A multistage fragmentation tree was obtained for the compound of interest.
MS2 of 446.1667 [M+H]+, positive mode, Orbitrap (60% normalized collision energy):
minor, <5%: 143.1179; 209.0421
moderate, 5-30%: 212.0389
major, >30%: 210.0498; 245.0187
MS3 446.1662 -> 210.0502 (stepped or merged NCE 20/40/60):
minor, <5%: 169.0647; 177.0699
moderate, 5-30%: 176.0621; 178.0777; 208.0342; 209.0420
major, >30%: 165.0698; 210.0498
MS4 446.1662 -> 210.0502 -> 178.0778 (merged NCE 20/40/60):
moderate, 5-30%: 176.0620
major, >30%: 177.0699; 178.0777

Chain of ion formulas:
C23H29ClN3O2S+ -(C9H19ClN3O2)-> C14H10S+ -(S)-> C14H10+
Q: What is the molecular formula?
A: C23H28ClN3O2S
Q: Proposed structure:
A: NC(=O)CCN1CCN(CCOC2Cc3cc(Cl)ccc3Sc3ccccc32)CC1
